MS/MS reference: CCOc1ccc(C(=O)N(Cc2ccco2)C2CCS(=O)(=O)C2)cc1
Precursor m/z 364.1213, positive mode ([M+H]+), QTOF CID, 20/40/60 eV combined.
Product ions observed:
strong (>30%): 81.0336 [C5H5O+] 149.0603 [C9H9O2+] 121.0291 [C7H5O2+]
medium (5-30%): 93.0338 [C6H5O+]
CCS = 185.4
